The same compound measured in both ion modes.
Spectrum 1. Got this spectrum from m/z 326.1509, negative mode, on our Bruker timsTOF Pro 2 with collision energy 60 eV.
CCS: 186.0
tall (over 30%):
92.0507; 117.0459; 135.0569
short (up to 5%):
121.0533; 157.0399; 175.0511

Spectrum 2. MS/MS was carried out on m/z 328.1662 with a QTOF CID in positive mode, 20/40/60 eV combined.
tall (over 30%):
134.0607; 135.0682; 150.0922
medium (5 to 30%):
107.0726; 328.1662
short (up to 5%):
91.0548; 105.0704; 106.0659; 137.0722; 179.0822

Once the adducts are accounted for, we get 327.1582 from 326.1509 as [M-H]-; 327.1589 from 328.1662 as [M+H]+.
{"formula": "C18H21N3O3", "fragments": "from the [M-H]- precursor, 175.0511 C9H7N2O2-; 135.0569 C7H7N2O-; 117.0459 C7H5N2-; 92.0507 C6H6N-", "smiles": "COc1ccc(C)cc1NCCC(=O)Nc1ccc(C(N)=O)cc1", "name": "4-{3-[(2-methoxy-5-methylphenyl)amino]propanamido}benzamide"}
